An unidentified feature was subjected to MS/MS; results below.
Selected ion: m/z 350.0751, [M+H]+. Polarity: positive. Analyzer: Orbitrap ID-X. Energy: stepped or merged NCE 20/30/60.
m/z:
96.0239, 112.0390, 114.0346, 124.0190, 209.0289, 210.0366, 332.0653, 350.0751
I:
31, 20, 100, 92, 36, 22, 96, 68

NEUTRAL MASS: 349.0685
FORMULA: C19H12FN3OS
RDBE: 15
SMILES: c1cc(C(=O)Nc2ccccc2-c2nc3ccccc3s2)cc(F)n1
